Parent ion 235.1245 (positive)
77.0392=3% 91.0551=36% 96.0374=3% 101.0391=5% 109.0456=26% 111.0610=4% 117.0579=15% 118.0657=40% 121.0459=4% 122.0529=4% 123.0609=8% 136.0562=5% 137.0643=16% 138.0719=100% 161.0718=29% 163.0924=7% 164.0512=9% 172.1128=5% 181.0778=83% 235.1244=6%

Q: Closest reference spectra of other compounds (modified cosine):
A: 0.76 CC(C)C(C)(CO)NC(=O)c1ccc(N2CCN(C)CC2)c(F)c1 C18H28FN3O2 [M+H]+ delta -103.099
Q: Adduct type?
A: [M+H-CH3OH]+
Q: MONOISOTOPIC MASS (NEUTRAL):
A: 266.1431
Q: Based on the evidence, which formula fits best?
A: C14H19FN2O2
Q: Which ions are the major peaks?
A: 181.0778 C9H10FN2O+, 161.0718 C9H9N2O+, 138.0719 C8H9FN+, 137.0643 C8H8FN+, 109.0456 C7H6F+
Q: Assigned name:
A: 3-(cyclopropylmethyl)-1-{[4-fluoro-3-(methoxymethyl)phenyl]methyl}urea
Q: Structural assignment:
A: COCc1cc(CNC(=O)NCC2CC2)ccc1F
Q: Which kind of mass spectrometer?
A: Bruker timsTOF Pro 2
Q: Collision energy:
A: stepped 20/40/60 eV
Q: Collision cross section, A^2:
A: 164.1
